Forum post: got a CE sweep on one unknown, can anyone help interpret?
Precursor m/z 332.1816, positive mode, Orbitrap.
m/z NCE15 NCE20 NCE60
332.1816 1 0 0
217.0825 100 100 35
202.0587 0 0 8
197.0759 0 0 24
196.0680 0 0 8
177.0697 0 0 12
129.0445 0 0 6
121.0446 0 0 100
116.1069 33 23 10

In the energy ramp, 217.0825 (C14H11F2+) starts as the base peak and 121.0446 (C8H6F+) ends as it.
{"adduct": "[M+H]+", "fragments": "217.0825 C14H11F2+; 197.0759 C14H10F+; 177.0697 C14H9+; 121.0446 C8H6F+; 116.1069 C6H14NO+", "formula": "C20H23F2NO", "smiles": "CC(OCCN1CCCC1)(c1ccc(F)cc1)c1ccc(F)cc1"}
